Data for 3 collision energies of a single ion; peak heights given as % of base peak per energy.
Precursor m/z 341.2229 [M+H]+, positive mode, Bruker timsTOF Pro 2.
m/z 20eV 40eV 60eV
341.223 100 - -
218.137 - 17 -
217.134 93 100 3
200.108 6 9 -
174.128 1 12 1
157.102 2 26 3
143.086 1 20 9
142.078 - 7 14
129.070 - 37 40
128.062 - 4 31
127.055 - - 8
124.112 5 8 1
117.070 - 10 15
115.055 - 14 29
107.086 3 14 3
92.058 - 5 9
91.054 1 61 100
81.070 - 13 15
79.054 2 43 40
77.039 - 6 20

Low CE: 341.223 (C21H29N2O2+) most intense. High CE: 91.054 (C7H7+) most intense.
Fragments: 217.134 C13H17N2O+, 174.128 C12H16N+, 157.102 C12H13+, 143.086 C11H11+, 142.078 C11H10+, 129.070 C10H9+, 128.062 C10H8+, 117.070 C9H9+
Formula: C21H28N2O2
Smiles: O=C(NC1CCOC12CCCC2)N1CC2CC(c3ccccc3)C2C1
